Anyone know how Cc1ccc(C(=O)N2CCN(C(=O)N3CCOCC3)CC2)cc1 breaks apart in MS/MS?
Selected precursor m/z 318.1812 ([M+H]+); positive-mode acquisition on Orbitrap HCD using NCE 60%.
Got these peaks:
+++, > 30 %: 119.0487 [C8H7O+]
++, 5–30 %: 70.0284 [C3H4NO+]; 91.0538 [C7H7+]; 109.0644; 119.0596
+, ≤ 5 %: 114.0545 [C5H8NO2+]
